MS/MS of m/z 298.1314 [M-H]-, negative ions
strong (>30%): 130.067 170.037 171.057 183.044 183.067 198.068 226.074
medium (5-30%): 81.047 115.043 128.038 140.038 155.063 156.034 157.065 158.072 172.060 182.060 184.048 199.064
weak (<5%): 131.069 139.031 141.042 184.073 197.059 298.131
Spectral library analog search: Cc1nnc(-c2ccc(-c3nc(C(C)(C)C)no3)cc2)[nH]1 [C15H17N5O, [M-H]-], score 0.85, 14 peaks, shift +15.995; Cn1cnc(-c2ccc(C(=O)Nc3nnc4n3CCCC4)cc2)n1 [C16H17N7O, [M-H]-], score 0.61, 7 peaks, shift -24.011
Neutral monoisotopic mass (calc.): 299.1382
Formula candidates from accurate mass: C15H17N5O2 (+1.5 ppm), C13H22N3O3P (-4.0 ppm), C14H22ClN3O2 (-4.6 ppm); 25 CHNOPSFCl formulas within 10 ppm
Formula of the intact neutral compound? C15H17N5O2
Exercise: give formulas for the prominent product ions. 226.074 C11H8N5O-; 171.057 C10H7N2O-; 140.038 C9H4N2-
Identify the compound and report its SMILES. COC(C)(C)c1noc(-c2ccc(-c3nnc(C)[nH]3)cc2)n1
Instrument: Bruker timsTOF Pro 2
CE: 40 eV
CCS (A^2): 180.5
